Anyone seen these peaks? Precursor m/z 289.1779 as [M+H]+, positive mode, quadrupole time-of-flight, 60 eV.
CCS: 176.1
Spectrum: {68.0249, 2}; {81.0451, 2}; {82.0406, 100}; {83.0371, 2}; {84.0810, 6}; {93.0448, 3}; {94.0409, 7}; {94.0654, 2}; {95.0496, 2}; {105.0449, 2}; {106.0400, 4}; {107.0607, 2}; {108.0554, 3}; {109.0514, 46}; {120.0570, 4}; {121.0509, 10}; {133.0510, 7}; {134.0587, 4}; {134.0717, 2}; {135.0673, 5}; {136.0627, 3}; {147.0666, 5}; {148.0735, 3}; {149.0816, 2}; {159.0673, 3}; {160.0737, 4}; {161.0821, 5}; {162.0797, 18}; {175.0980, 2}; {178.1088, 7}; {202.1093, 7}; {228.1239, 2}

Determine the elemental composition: C14H20N6O
What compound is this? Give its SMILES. CC(C)c1nnc2c(NC3CCC(=O)NC3C)nccn12
Identify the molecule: 6-methyl-5-{[3-(propan-2-yl)-[1,2,4]triazolo[4,3-a]pyrazin-8-yl]amino}piperidin-2-one
